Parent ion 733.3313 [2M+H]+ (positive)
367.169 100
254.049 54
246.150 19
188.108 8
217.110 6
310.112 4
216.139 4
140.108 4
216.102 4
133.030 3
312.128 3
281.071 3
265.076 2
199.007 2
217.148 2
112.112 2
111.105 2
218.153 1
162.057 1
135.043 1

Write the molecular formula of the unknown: C18H26N2O4S. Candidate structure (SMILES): c1(OC)ccc(C(=O)N2CCCCC2CC)cc1S(=O)(=O)NC1CC1. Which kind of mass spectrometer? Bruker timsTOF Pro 2. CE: 60 eV. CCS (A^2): 261.9.
